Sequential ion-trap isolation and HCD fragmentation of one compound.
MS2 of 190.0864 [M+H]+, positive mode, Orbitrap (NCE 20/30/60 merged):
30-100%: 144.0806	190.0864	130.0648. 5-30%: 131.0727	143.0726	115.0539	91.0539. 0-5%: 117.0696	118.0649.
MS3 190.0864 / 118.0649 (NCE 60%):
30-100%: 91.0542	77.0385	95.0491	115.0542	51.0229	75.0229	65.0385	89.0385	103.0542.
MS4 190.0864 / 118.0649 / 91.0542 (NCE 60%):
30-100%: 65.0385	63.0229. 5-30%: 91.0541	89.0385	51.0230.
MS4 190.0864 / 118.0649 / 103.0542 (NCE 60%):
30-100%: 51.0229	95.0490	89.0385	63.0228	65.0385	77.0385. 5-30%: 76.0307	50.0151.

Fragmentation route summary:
C11H12NO2+, minus C3H4O2 gives C8H8N+, minus CHN gives C7H7+
C11H12NO2+, minus C3H4O2 gives C8H8N+, minus HN gives C8H7+
Composition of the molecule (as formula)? C11H11NO2. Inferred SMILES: Cc1cc2ccccc2n1CC(=O)O.
